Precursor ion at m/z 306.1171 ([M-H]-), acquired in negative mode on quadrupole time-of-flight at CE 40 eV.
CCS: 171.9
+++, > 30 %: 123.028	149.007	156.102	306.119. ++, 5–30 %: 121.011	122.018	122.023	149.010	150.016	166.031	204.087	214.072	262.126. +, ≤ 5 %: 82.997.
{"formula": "C16H21NO3S", "smiles": "O=C(O)CCC1CCN(C(=O)C2CC2c2ccsc2)CC1"}
